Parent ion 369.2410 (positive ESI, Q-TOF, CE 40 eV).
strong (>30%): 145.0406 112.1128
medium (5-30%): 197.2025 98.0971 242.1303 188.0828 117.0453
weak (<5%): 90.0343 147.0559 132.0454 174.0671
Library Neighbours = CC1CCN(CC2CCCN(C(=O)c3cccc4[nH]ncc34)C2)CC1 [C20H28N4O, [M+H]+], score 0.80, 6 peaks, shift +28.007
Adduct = [M+H]+
Formula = C20H28N6O
Fragments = 197.2025 C12H25N2+, 112.1128 C7H14N+, 98.0971 C6H12N+
Smiles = O=C(c1ccccc1-n1cnnn1)N1CCCC(CN2CCCCCC2)C1
